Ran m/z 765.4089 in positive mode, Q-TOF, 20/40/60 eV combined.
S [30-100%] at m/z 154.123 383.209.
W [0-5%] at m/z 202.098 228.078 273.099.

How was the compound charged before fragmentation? [2M+H]+. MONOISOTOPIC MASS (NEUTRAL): 382.2005. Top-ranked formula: C21H26N4O3. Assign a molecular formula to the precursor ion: C42H53N8O6+. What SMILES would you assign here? CC1CCCC(C)N(C(=O)C(=O)Nc2ccc(Oc3ncccn3)cc2C)C1.
